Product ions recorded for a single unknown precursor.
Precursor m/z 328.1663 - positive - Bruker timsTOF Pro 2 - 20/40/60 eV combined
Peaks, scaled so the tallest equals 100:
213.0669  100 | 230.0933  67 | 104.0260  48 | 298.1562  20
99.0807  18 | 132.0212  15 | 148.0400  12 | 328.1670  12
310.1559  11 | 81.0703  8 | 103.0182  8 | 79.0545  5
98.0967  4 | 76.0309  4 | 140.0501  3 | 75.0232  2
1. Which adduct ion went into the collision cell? [M+H]+
2. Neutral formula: C18H21N3O3
3. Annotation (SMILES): O=C(NCC1(CCO)CC1)c1ccc(-c2nc(C3CC3)no2)cc1
